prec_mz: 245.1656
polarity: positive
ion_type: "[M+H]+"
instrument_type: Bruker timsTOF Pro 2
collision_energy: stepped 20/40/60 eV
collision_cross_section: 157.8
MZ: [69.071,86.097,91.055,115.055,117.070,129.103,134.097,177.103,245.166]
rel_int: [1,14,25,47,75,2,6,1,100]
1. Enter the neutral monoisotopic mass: 244.1576
2. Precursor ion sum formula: C15H21N2O+
3. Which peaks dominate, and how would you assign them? 117.070 C9H9+; 115.055 C9H7+; 91.055 C7H7+
4. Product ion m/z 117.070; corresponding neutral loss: C6H12N2O
5. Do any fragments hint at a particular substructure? 91.055 = benzyl/tropylium
6. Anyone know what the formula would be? C15H20N2O
7. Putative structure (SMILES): O=C(NCCC1CC1)NC1Cc2ccccc2C1
